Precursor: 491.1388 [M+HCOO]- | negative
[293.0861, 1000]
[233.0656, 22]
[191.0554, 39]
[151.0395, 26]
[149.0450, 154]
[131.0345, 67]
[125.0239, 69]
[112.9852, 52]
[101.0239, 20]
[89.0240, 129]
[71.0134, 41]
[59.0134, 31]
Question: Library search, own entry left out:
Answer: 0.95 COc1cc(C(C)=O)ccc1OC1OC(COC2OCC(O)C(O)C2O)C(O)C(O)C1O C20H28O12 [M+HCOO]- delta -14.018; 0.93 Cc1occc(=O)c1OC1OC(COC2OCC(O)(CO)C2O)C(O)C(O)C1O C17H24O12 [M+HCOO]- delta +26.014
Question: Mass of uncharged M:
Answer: 446.1424
Question: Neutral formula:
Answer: C19H26O12
Question: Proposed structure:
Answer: COC(=O)c1ccccc1OC1OC(COC2OCC(O)C(O)C2O)C(O)C(O)C1O
Question: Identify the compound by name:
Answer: Gaultherin
Question: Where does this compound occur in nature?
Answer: Paeonia tenuifolia, Paeonia anomala and 3 more
Question: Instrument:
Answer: Orbitrap ID-X
Question: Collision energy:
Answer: NCE 15
